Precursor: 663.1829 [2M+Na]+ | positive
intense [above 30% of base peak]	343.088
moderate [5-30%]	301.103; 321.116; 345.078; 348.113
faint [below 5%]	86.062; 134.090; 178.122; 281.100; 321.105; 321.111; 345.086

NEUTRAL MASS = 320.0972
FORMULA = C16H14F2N2O3
RDBE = 10
GROUPS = amide; benzene ring; pyridine
SMILES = CC1CN(C(=O)c2ccccc2OC(F)F)c2cccnc2O1
INSTRUMENT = Bruker timsTOF Pro 2
COLLISION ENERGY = 40 eV
CCS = 243.5
